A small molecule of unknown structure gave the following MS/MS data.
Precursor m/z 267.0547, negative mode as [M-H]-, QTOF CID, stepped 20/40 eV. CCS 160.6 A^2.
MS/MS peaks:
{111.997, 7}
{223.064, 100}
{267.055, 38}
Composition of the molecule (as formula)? C12H13ClN2O3
Assigned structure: O=C(O)C1CCCN(C(=O)c2ccc(Cl)cn2)C1
